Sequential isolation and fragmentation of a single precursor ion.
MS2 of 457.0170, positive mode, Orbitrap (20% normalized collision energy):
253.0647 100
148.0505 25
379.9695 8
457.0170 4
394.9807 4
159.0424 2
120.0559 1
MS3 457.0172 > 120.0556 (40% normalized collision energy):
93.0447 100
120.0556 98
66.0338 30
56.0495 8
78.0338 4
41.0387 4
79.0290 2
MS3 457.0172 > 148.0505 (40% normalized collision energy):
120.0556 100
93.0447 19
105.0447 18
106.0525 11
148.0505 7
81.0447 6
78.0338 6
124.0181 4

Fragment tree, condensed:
C16H15FIN4O3+ -(C9H9FINO2)-> C7H6N3O+
adduct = [M+H]+
formula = C16H14FIN4O3
class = Imidazopyridines
smiles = c12ccc(C(=O)NOCCO)c(Nc3ccc(I)cc3F)n1cnc2
